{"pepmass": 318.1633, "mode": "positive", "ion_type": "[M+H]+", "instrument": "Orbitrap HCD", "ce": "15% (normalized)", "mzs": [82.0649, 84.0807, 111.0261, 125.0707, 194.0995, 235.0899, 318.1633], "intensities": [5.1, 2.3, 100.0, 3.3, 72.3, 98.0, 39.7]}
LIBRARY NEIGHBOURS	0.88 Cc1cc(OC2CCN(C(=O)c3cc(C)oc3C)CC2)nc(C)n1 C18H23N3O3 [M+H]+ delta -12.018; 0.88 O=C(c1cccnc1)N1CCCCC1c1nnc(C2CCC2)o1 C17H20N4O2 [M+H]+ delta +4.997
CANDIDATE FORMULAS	C17H23N3OS (-0.5 ppm), C12H26F2NO4P (-2.3 ppm), C11H26Cl2FN5 (+3.4 ppm), C19H24ClNO (+4.4 ppm); 15 CHNOPSFCl formulas within 5 ppm
FORMULA	C17H23N3OS
SMILES	CCc1cnc(OC2CCN(Cc3sccc3C)CC2)nc1
